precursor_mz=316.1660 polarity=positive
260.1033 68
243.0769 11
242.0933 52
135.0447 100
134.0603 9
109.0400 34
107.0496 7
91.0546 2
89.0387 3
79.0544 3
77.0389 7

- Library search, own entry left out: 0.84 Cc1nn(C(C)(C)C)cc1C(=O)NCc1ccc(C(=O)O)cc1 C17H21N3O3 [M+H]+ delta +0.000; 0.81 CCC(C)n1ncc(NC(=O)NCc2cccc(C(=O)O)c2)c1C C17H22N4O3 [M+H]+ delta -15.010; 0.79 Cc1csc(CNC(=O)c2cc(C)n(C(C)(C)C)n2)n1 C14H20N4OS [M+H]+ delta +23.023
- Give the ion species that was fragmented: [M+H]+
- Possible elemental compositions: C9H23ClFN7O2 (+0.5 ppm), C17H21N3O3 (+1.4 ppm), C11H27Cl2N5O (-1.7 ppm), C12H27F2N3S2 (-8.6 ppm); 34 CHNOPSFCl formulas within 10 ppm
- What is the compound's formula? C17H21N3O3
- Peak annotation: 260.1033 C13H14N3O3+, 243.0769 C13H11N2O3+, 242.0933 C13H12N3O2+, 135.0447 C8H7O2+, 134.0603 C8H8NO+, 109.0400 C5H5N2O+, 107.0496 C7H7O+, 77.0389 C6H5+
- Any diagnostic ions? 91.0546 = benzyl/tropylium; 77.0389 = phenyl
- Does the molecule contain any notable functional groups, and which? carboxylic acid; amide; benzene ring; pyrazole
- Structure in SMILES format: Cc1cc(C(=O)NCc2cccc(C(=O)O)c2)nn1C(C)(C)C
- Which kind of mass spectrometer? Bruker timsTOF Pro 2
- CE: 20/40/60 eV combined
- CCS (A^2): 183.9
